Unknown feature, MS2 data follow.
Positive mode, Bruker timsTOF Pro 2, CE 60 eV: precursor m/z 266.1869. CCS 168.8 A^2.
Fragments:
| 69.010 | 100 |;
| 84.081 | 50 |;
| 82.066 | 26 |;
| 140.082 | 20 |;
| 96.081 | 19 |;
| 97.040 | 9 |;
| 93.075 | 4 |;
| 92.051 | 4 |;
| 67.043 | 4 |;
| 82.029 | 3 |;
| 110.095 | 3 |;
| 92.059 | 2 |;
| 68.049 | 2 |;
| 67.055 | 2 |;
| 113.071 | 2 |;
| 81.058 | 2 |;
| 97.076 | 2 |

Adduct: [M+H]+
Neutral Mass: 265.1790
Precursor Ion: C14H24N3O2+
Formula: C14H23N3O2
Rdbe: 5
Smiles: CC(C)c1noc(N2CCC(OC3CCC3)CC2)n1
Name: 4-cyclobutoxy-1-[3-(propan-2-yl)-1,2,4-oxadiazol-5-yl]piperidine
